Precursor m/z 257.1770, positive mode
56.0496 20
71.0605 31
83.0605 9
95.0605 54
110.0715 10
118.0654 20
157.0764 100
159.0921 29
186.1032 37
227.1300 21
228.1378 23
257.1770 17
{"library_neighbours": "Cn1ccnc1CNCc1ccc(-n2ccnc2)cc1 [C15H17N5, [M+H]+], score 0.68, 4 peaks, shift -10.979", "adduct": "[M+H]+", "formula": "C15H20N4", "groups": "aniline nitrogen; benzene ring; pyrimidine", "smiles": "CCN(c1ccccc1)c1cc(=NC)n(C)c(C)n1", "instrument": "Orbitrap ID-X", "collision_energy": "NCE 60"}
